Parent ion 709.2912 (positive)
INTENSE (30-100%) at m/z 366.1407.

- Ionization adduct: [2M+Na]+
- Molecule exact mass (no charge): 343.1508
- What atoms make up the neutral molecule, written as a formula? C16H20F3N3O2
- Identify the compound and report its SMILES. O=C(NCCCN1CCCC1=O)NC(c1ccccc1)C(F)(F)F
- Instrument: Bruker timsTOF Pro 2
- Energy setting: 20/40/60 eV combined
- CCS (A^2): 251.3
